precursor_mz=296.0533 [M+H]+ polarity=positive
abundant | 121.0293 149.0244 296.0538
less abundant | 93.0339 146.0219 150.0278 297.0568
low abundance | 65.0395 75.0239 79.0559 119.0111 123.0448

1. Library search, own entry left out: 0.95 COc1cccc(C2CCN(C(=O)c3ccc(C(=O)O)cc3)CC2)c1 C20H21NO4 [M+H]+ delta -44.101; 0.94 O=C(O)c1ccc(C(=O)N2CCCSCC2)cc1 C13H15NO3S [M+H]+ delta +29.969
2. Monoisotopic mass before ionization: 295.0456
3. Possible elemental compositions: C14H8F3NO3 (+1.3 ppm), C8H17Cl2F2N3S (-9.5 ppm), C9H15ClN3O4P (-9.6 ppm); 60 CHNOPSFCl formulas within 10 ppm
4. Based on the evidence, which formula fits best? C14H8F3NO3
5. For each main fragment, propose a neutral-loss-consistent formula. 149.0244 C8H5O3+; 146.0219 C6H3F3N+; 93.0339 C6H5O+
6. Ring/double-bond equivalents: 10
7. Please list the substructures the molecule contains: carboxylic acid; amide; benzene ring; aryl fluoride
8. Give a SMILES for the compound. O=C(O)c1cccc(C(=O)Nc2cc(F)c(F)cc2F)c1
9. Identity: 3-[(2,4,5-trifluorophenyl)carbamoyl]benzoic acid
10. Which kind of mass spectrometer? Bruker timsTOF Pro 2
11. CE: stepped 20/40/60 eV
12. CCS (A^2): 164.3
